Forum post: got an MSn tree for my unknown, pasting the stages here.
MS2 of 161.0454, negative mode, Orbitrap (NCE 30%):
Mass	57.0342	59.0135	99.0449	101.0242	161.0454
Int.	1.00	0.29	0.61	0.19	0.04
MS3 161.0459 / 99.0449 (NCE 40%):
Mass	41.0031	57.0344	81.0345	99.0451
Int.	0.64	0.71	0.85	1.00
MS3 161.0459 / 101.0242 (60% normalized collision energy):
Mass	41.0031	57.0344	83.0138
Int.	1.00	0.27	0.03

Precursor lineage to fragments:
C6H9O5-, minus CH2O3 gives C5H7O2-
C6H9O5-, minus C2H4O2 gives C4H5O3-
Q: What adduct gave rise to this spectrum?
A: [M-H]-
Q: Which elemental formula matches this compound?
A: C6H10O5
Q: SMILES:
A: CC(O)(CC(=O)O)CC(=O)O
Q: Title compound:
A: Meglutol
